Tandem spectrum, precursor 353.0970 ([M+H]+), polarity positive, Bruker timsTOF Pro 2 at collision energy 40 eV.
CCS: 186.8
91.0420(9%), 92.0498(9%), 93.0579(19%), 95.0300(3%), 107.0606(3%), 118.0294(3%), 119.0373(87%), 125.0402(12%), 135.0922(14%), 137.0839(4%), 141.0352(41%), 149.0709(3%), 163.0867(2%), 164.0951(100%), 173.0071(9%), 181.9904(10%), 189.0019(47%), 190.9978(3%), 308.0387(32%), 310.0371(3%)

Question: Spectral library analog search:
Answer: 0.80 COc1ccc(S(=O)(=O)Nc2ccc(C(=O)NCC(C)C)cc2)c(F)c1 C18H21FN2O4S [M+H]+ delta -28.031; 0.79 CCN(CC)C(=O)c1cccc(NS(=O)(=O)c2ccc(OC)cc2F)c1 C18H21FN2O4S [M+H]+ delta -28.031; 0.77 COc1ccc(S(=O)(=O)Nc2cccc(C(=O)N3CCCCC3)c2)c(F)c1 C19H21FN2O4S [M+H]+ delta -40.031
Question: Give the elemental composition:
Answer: C16H17FN2O4S
Question: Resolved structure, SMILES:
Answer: CCNC(=O)c1ccc(NS(=O)(=O)c2ccc(OC)cc2F)cc1
